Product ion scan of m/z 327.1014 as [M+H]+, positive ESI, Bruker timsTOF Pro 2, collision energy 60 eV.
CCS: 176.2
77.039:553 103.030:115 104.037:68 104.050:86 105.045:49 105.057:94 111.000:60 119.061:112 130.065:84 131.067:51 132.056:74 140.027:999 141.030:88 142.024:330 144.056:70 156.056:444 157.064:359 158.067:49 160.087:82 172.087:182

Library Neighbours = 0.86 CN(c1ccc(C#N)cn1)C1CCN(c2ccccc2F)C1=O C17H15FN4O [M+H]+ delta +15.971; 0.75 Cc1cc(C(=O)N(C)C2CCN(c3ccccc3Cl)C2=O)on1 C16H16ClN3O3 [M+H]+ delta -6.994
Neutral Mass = 326.0934
Formula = C17H15ClN4O
Precursor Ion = C17H16ClN4O+
Smiles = CN(c1ccc(C#N)cn1)C1CCN(c2ccccc2Cl)C1=O
